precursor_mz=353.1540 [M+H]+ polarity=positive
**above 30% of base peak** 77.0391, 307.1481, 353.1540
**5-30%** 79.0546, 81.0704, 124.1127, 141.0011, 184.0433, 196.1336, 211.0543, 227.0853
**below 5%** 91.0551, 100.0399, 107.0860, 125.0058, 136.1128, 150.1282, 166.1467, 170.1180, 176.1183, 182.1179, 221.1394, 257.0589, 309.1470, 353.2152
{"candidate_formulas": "C17H24N2O4S (+3.0 ppm), C12H25ClN6O2S (+5.4 ppm), C12H22F2N6O2S (-7.3 ppm), C18H25O5P (+7.8 ppm), C16H23F3O5 (-8.6 ppm); 69 CHNOPSFCl formulas within 10 ppm", "formula": "C17H24N2O4S", "fragments": "307.1481 C16H23N2O2S+, 184.0433 C8H10NO2S+, 77.0391 C6H5+", "rdbe": "7", "smiles": "C(CNS(=O)(=O)c1ccccc1)N1C(C(=O)O)CC2CCCCC21", "instrument": "Bruker timsTOF Pro 2", "collision_energy": "stepped 20/40/60 eV", "ccs": "179.0"}
